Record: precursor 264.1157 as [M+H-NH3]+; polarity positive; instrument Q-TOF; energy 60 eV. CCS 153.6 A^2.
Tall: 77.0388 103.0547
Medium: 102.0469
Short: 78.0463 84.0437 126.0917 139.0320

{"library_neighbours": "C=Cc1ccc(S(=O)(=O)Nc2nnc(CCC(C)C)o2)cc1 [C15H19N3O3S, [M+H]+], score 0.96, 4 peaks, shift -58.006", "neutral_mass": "280.1342", "formula": "C15H21ClN2O", "precursor_ion": "C15H19ClNO+", "fragments": "103.0547 C8H7+, 102.0469 C8H6+, 77.0388 C6H5+", "diagnostic_ions": "77.0388 = phenyl", "name": "4-amino-N-[1-(2-chlorophenyl)ethyl]-N-cyclopropylbutanamide", "smiles": "CC(c1ccccc1Cl)N(C(=O)CCCN)C1CC1"}
